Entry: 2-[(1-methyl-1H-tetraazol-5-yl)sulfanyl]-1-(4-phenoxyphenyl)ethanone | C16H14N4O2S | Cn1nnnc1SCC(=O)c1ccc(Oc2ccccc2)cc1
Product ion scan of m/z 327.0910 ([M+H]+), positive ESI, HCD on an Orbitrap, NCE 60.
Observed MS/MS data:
strong (>30%): 183.080 181.064 150.013 44.979 155.085 141.069 197.060 56.013 153.069 196.075 129.069 121.010
medium (5-30%): 95.049 149.005 210.091 122.018 171.080 115.054 105.044 154.077
